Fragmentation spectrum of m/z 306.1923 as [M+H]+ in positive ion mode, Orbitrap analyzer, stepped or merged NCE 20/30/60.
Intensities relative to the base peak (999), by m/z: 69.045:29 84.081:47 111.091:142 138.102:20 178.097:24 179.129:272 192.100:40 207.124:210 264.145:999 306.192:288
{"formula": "C15H23N5O2", "groups": "aniline nitrogen; piperidine; imidazole; pyrimidine", "smiles": "CC(C)n1c(N2CCCCC2)nc2c1c(=O)n(C)c(=O)n2C"}
